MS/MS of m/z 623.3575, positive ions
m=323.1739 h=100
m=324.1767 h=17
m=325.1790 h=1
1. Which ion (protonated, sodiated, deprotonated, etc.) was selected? [2M+Na]+
2. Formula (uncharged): C18H24N2O2
3. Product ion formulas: 323.1739 C18H24N2NaO2+
4. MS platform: Bruker timsTOF Pro 2
5. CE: 60 eV
6. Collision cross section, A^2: 254.6
